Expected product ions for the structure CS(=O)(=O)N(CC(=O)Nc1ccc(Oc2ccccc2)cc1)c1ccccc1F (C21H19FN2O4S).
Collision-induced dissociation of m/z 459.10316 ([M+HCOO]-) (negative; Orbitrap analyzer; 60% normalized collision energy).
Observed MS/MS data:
m/z 63.96181 intensiteit 47 = O2S- / m/z 78.98518 intensiteit 100 / m/z 184.07593 intensiteit 57 = C12H10NO- / m/z 208.06280 intensiteit 52 / m/z 285.10300 intensiteit 63 = C19H13N2O-
